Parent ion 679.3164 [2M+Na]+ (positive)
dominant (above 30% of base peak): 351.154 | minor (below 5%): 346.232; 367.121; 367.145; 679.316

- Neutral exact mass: 328.1648
- Proposed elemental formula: C16H20N6O2
- Which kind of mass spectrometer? Bruker timsTOF Pro 2
- Energy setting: 20 eV
- CCS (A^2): 260.9
